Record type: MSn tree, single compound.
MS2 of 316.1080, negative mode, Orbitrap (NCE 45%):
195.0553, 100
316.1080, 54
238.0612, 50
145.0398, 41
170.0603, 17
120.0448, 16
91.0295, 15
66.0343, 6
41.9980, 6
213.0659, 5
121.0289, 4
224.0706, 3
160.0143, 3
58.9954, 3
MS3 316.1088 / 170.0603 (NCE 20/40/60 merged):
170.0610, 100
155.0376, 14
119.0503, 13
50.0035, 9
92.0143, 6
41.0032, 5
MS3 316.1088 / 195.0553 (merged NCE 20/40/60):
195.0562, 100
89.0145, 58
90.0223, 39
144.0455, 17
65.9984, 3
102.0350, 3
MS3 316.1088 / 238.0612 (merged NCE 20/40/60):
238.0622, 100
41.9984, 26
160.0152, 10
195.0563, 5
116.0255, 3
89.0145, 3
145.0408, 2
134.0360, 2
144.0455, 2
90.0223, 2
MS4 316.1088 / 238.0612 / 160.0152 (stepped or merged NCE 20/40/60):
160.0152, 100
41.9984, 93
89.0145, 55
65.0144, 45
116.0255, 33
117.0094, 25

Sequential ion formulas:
C19H14N3O2-, minus C7H7NO gives C12H7N2O-
C19H14N3O2-, minus C6H6 gives C13H8N3O2-, minus C6H6 gives C7H2N3O2-
What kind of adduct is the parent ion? [M-H]-. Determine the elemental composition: C19H15N3O2. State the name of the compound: N-(6-benzamidopyridin-2-yl)benzamide. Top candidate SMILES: O=C(Nc1cccc(NC(=O)c2ccccc2)n1)c1ccccc1.
